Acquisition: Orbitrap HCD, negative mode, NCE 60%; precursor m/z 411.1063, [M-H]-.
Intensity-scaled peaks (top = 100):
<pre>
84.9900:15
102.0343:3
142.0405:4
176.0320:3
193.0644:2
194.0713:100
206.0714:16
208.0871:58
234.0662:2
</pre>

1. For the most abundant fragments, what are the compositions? 208.0871 C13H10N3-, 206.0714 C13H8N3-, 194.0713 C12H8N3-
2. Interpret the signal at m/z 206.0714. C13H8N3-
3. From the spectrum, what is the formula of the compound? C21H15F3N4O2
4. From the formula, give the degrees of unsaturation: 15
5. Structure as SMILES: O=C(Cn1c(-c2ccccn2)nc2ccccc21)Nc1ccc(OC(F)(F)F)cc1
